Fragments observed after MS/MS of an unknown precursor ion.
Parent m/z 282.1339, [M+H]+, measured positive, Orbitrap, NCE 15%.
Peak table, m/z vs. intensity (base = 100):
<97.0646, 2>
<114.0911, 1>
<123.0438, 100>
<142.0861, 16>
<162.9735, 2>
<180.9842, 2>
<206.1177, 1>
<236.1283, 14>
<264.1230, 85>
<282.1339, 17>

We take [M+H]+, so the intact neutral weighs 282.1339 - 1.0073 = 281.1266 Da.
Mass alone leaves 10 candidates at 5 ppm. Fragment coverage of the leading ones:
C14H19NO5 +1.1 ppm, 99%
C12H21F2NO2S +1.8 ppm, 53%
C11H20FNO6 -3.0 ppm, 53%
C9H20ClN5O3 +4.1 ppm, 48%
C8H20N5O4P +4.7 ppm, 48%
Given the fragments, C14H19NO5 is the most plausible formula (+1.1 ppm; RDBE 6).
Peak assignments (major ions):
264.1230 C14H18NO4+, loss of water (H2O)
236.1283 C13H18NO3+, loss of formic acid (or H2O + CO) (CH2O2)
142.0861 C7H12NO2+, loss of C7H8O3
123.0438 C7H7O2+, loss of C7H13NO3
Substructures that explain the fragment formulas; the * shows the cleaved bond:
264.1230 *C(=O)C1(CNC(=O)c2cc(C)oc2C)CCOCC1
236.1283 *C1(CNC(=O)c2cc(C)oc2C)CCOCC1
123.0438 *C(=O)c1cc(C)oc1C
Answer: C14H19NO5, Cc1cc(C(=O)NCC2(C(=O)O)CCOCC2)c(C)o1
